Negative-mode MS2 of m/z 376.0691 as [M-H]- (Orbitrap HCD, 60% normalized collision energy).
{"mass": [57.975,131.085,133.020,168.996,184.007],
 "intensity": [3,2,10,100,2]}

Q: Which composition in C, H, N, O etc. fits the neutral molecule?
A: C18H17ClFN3OS
Q: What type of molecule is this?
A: Halobenzenes
Q: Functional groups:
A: amide; aniline nitrogen; benzene ring; aryl fluoride; aryl chloride
Q: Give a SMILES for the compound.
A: Cc1ccc(C2CC2C(=O)NNC(=S)Nc2ccc(F)c(Cl)c2)cc1
